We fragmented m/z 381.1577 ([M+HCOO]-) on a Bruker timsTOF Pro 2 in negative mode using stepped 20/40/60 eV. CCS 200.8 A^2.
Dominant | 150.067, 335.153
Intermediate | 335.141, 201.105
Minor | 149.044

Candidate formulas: C19H20N4O2 (+2.6 ppm), C14H21ClN8 (+5.1 ppm), C16H30ClO3P (-7.8 ppm); 43 CHNOPSFCl formulas within 10 ppm. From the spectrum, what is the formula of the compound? C19H20N4O2. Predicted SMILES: Cc1ccc(-c2nc(CCNC(=O)NCc3cccnc3)co2)cc1.
